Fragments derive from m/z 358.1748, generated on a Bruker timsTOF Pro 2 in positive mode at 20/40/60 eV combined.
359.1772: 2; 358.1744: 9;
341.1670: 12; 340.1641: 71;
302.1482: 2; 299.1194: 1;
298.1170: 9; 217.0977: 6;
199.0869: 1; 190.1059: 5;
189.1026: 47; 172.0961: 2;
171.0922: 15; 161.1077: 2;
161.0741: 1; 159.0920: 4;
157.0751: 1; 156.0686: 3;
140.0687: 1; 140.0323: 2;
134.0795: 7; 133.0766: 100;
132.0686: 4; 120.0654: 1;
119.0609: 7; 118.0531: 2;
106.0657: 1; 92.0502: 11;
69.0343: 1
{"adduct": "[M+H]+", "formula": "C17H22F3N3O2", "fragments": "340.1641 C17H21F3N3O+; 189.1026 C11H13N2O+; 171.0922 C11H11N2+", "smiles": "CC1CN(CC(=O)N(CC(F)(F)F)C(C)C)c2ccccc2NC1=O"}
